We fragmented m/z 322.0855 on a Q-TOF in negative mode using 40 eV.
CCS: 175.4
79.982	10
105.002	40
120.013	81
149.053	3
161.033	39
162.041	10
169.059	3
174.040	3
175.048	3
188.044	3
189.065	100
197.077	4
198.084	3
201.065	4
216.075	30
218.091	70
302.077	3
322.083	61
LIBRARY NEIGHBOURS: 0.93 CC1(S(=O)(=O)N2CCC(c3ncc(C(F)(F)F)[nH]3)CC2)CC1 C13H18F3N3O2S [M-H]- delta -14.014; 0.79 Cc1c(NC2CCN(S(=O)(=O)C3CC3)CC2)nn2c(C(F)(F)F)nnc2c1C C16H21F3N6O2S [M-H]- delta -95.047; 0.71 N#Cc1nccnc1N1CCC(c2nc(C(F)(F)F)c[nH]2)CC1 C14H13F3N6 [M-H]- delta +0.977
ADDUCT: [M-H]-
FORMULA: C12H16F3N3O2S
FRAGMENTS: 218.091 C9H11F3N3-, 189.065 C8H8F3N2-, 161.033 C6H4F3N2-, 120.013 C3H6NO2S-, 105.002 C3H5O2S-
SMILES: O=S(=O)(C1CC1)N1CCC(c2ncc(C(F)(F)F)[nH]2)CC1
